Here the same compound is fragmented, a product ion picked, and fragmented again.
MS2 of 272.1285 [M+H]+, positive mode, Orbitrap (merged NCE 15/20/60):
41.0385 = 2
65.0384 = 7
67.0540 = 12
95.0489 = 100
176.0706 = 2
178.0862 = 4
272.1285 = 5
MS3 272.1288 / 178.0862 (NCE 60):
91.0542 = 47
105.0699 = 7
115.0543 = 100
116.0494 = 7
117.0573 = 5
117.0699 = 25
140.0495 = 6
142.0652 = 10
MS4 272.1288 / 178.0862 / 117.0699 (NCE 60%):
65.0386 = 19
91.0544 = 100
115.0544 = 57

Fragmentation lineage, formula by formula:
C16H18NO3+, minus C6H6O gives C10H12NO2+, minus CH3NO2 gives C9H9+
1. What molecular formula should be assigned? C16H17NO3
2. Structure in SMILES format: Cc1ccoc1CN1CCc2c(cccc2C(=O)O)C1
